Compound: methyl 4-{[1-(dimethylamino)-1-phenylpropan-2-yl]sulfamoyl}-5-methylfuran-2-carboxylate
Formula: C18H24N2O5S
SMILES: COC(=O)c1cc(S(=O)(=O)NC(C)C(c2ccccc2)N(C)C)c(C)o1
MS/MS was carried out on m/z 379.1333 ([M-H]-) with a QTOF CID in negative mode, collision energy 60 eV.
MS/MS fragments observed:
mass = [64.9698, 79.0190, 139.0389]
i = [77, 999, 592]
CCS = 190.8
